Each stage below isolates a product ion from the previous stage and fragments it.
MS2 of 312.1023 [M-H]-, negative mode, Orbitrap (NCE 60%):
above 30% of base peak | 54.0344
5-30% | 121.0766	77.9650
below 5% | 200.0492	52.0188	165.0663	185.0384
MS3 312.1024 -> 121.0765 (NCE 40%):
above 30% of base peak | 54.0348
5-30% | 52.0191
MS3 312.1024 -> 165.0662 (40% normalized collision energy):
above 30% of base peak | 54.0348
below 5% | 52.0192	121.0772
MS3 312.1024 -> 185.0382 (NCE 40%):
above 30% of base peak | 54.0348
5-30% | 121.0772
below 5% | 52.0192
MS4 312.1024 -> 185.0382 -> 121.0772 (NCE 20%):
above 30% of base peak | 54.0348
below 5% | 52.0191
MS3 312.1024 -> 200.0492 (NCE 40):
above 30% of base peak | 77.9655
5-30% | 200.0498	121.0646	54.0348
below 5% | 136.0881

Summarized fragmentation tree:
C13H18N3O4S- -(C6H9NO4S)-> C7H9N2-
C13H18N3O4S- -(C6H9NO2)-> C7H9N2O2S- -(O2S)-> C7H9N2-
C13H18N3O4S- -(C6H8O2)-> C7H10N3O2S-
- Which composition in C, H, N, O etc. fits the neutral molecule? C13H19N3O4S
- Putative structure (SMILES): C1(c2cc(S(=O)(=O)N3CCCC3(C)C(=O)O)n(C)n2)CC1
